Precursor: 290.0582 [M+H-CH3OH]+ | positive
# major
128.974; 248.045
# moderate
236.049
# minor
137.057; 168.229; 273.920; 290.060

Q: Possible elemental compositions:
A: C16H16ClNO4 (+1.1 ppm), C12H14F3N3O2S (+3.9 ppm), C7H12F5N7S (-7.4 ppm); 73 CHNOPSFCl formulas within 10 ppm
Q: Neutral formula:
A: C16H16ClNO4
Q: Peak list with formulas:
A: 236.049 C12H11ClNO2+, 128.974 C5H2ClO2+
Q: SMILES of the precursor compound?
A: COC(=O)CCN(C(=O)c1ccoc1Cl)c1ccccc1C
Q: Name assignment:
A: methyl 3-[1-(2-chlorofuran-3-yl)-N-(2-methylphenyl)formamido]propanoate
Q: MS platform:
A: Bruker timsTOF Pro 2
Q: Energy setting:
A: 20 eV
Q: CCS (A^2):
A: 159.4
